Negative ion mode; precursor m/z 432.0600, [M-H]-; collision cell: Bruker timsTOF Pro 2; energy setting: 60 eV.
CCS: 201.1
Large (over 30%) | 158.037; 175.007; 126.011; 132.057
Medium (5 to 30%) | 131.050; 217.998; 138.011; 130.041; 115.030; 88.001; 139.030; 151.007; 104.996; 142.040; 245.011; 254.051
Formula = C18H11ClF3N7O
Groups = amide; benzene ring; pyrazole; trifluoromethyl; aryl chloride
Smiles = O=C(Nc1ccc(-n2cnnn2)cc1)c1cnn(-c2ccc(Cl)cc2)c1C(F)(F)F
